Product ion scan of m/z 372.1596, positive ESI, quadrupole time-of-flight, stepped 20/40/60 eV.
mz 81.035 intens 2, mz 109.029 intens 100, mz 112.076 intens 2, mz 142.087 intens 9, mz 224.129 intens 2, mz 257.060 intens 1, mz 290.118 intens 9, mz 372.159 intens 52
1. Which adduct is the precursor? [M+H]+
2. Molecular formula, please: C16H25N3O5S
3. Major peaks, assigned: 290.118 C11H20N3O4S+; 109.029 C6H5O2+
4. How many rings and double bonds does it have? 6
5. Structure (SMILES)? Cc1ccoc1C(=O)N1CCN(S(=O)(=O)N2CC(C)OC(C)C2)CC1
